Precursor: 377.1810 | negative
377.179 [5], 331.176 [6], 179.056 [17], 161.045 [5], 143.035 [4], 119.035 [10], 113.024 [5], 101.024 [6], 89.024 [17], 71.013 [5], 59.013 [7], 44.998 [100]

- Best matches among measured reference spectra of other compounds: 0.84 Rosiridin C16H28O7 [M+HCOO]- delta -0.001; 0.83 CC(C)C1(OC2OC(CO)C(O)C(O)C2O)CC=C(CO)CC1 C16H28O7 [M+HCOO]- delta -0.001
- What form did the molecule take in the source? [M+HCOO]-
- Molecular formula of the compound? C16H28O7
- Into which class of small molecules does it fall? Prenol lipids / Terpene glycosides
- What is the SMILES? C1(O)C(CO)OC(OC2CC(C(C)C)=CCC2(C)O)C(O)C1O
- MS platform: Orbitrap ID-X
- CE: NCE 20
